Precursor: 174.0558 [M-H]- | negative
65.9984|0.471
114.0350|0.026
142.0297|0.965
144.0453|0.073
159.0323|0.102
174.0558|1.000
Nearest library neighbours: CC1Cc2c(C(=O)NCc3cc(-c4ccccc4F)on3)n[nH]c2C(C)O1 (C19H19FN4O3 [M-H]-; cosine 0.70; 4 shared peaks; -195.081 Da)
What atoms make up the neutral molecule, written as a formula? C10H9NO2
Parent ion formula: C10H8NO2-
How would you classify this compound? Organoheterocyclic compounds > Indoles and derivatives > Indolecarboxylic acids and derivatives
Proposed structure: C(=O)(OC)c1c[nH]c2ccccc12
What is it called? Methyl indole-3-carboxylate
Which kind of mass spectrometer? Orbitrap ID-X, MSn scans merged into one pseudo-MS2
Which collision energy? NCE 20/40/45/60 merged
